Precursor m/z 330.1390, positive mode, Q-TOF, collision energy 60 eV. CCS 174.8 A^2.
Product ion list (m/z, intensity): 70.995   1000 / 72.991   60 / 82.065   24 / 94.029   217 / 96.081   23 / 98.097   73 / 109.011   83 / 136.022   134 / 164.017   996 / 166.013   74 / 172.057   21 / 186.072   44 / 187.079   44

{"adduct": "[M+H]+", "neutral_mass": "329.1310", "formula": "C16H19N5OS", "groups": "tertiary amine; piperidine; furan; thiazole", "smiles": "c1coc(-c2nc(CN3CCCCC3Cn3cncn3)cs2)c1", "name": "1-{[2-(furan-2-yl)-1,3-thiazol-4-yl]methyl}-2-[(1H-1,2,4-triazol-1-yl)methyl]piperidine"}
